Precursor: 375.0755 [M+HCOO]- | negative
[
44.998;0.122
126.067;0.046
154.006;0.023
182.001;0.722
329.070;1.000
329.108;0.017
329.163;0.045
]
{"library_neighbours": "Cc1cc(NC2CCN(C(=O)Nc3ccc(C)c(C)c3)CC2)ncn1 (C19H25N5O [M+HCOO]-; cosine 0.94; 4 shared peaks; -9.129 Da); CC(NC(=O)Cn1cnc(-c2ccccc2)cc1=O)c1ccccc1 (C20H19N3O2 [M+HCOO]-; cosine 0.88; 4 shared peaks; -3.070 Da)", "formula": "C17H15ClN2O3", "fragments": "329.070 C17H14ClN2O3-; 182.001 C8H5ClNO2-", "neutral_losses": "CH2O2 (formic acid from the adduct) to 329.070", "smiles": "CC(NC(=O)Cn1c(=O)oc2ccc(Cl)cc21)c1ccccc1", "instrument": "Orbitrap ID-X", "collision_energy": "20% (normalized)"}
